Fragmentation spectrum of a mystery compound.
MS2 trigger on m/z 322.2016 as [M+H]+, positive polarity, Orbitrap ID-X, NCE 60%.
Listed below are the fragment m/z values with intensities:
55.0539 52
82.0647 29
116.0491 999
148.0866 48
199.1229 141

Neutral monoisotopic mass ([M+H]+): 322.2016 - 1.0073 = 321.1943 Da
Candidate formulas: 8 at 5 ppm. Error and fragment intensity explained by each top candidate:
C18H27NO4 +1.0 ppm, 85%
C11H27N7O2S -1.2 ppm, 6%
C15H28FNO5 -2.6 ppm, 6%
C19H23N5 -3.2 ppm, 100%
C12H28N5O3P +4.2 ppm, 18%
The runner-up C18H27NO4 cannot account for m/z 199.1229, which C19H23N5 explains as C13H15N2+.
Fragments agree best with C19H23N5, which has 11 rings plus double bonds and a -3.2 ppm error.
My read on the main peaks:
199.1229 C13H15N2+, loss of C6H9N3
148.0866 C8H10N3+, loss of C11H14N2
116.0491 C8H6N+, loss of C11H18N4
55.0539 C4H7+, loss of C15H17N5
Suggested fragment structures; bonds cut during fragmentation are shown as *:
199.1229 *C1CCCN(Cc2cccc(C#N)c2)C1
116.0491 *Cc1cccc(C#N)c1
Everything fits C1CC(N(C)c2ncc(C)cn2)CN(Cc2cccc(C#N)c2)C1, a C19H23N5 molecule.
